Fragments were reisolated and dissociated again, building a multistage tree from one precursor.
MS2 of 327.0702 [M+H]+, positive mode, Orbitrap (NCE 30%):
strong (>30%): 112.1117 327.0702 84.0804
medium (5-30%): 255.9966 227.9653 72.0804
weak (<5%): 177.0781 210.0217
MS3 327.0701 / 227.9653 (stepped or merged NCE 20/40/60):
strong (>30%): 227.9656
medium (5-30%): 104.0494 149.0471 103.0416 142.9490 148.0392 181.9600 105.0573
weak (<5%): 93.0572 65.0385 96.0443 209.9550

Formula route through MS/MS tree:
C14H20BrN2O2+, minus C6H13N gives C8H7BrNO2+
1. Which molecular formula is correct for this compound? C14H19BrN2O2
2. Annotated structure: c1(C(=O)O)cc(Br)cc(NCCCN2CCCC2)c1
